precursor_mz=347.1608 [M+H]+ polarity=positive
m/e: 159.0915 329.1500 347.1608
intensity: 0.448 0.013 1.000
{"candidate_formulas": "C11H28ClN4O4P (-0.4 ppm), C19H18N6O (-2.0 ppm), C14H29F2O3PS (-2.3 ppm), C16H27O6P (-2.9 ppm), C12H24F2N2O7 (-4.7 ppm); 34 CHNOPSFCl formulas within 5 ppm", "formula": "C19H18N6O", "smiles": "Cn1c(CCNC(=O)c2cc(-c3ccccn3)n[nH]2)nc2ccccc21", "instrument": "Orbitrap ID-X", "collision_energy": "NCE 20%"}
